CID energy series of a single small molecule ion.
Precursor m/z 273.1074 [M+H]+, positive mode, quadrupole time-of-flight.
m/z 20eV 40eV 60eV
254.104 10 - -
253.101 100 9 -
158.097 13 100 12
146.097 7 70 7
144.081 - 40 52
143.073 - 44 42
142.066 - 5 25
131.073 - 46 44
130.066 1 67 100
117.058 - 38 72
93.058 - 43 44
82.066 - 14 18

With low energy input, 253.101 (C12H17N2O2S+) is the prominent product ion; with high energy input, 130.066 (C9H8N+) is.
FRAGMENTS	253.101 C12H17N2O2S+; 146.097 C10H12N+; 144.081 C10H10N+; 143.073 C10H9N+; 142.066 C10H8N+; 131.073 C9H9N+; 130.066 C9H8N+; 117.058 C8H7N+
FORMULA	C12H17FN2O2S
SMILES	CS(=O)(=O)N1CCC(F)(Cc2ccccn2)CC1
